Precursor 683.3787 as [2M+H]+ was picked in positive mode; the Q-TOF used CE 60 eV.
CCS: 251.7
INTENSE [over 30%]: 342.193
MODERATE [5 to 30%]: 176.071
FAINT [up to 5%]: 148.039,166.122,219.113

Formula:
C18H23N5O2
Suggested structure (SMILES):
CC(C)c1nnc2n1CCN(CCCn1c(=O)oc3ccccc31)C2
So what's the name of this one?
3-{3-[3-(propan-2-yl)-5H,6H,7H,8H-[1,2,4]triazolo[4,3-a]pyrazin-7-yl]propyl}-2,3-dihydro-1,3-benzoxazol-2-one
